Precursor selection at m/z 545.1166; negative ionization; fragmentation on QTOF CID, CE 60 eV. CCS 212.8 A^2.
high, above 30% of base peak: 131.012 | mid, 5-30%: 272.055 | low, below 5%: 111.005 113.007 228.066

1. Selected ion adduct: [2M-H]-
2. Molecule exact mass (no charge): 273.0613
3. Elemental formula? C12H10F3NO3
4. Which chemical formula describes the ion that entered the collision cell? C24H19F6N2O6-
5. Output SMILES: O=C(O)C1CCN(C(=O)c2ccc(F)c(F)c2F)C1
6. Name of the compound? 1-(2,3,4-trifluorobenzoyl)pyrrolidine-3-carboxylic acid
